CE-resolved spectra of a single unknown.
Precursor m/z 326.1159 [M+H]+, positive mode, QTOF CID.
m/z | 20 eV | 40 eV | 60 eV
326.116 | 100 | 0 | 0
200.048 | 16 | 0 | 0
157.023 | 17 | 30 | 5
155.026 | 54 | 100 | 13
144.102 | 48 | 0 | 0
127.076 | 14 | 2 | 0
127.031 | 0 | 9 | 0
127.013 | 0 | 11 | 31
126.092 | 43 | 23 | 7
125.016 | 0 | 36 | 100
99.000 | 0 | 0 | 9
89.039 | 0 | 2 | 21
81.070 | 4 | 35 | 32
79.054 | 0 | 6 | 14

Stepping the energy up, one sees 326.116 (C16H21ClNO4+) lose its lead to 125.016 (C7H6Cl+).
- Assigned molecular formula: C16H20ClNO4
- Suggested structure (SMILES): COc1ccc(Cl)cc1CC(=O)NC1CCC(C(=O)O)CC1
